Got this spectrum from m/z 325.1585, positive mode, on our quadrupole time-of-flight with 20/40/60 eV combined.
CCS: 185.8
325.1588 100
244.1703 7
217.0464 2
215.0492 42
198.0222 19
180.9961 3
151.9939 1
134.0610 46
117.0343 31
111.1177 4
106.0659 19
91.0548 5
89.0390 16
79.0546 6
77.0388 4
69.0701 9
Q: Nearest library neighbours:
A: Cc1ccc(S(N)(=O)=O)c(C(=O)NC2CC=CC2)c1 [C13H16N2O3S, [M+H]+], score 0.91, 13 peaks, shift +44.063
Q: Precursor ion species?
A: [M+H]+
Q: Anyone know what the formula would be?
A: C16H24N2O3S
Q: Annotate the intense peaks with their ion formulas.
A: 198.0222 C8H8NO3S+, 134.0610 C8H8NO+, 117.0343 C8H5O+, 106.0659 C7H8N+, 89.0390 C7H5+
Q: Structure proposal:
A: O=S(N)(=O)c1ccc(C)cc1C(=O)NC1CCC(C)(C)CC1
